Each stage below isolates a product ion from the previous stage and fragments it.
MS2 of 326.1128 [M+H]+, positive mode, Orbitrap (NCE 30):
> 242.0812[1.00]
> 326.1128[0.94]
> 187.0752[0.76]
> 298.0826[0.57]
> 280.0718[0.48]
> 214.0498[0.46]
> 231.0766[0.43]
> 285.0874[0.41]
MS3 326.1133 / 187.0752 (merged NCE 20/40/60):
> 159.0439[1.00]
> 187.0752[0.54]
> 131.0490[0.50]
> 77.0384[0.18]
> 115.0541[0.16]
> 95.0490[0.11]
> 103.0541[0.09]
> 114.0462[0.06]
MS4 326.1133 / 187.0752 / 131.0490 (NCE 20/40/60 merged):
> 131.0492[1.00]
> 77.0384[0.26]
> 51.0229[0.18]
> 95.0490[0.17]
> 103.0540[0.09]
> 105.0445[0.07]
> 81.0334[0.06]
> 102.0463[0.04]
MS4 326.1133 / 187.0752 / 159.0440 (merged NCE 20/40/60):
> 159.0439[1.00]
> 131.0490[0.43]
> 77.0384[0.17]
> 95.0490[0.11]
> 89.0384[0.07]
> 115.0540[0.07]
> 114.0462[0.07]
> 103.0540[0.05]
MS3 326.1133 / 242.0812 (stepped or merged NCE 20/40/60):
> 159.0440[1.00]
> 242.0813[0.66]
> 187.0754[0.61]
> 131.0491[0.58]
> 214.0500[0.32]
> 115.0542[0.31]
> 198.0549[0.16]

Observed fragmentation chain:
C17H16N3O4+, minus C5H5N3O2 gives C12H11O2+, minus C3H4O gives C9H7O+
C17H16N3O4+, minus C5H5N3O2 gives C12H11O2+, minus C2H4 gives C10H7O2+
C17H16N3O4+, minus C3H4N2O gives C14H12NO3+
1. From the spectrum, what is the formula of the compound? C17H15N3O4
2. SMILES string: CCOC(=O)c1ccc(-c2ccc(C=NNC(=O)CC#N)o2)cc1
3. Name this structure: ethyl 4-(5-{(E)-[2-(cyanoacetyl)hydrazinylidene]methyl}furan-2-yl)benzoate
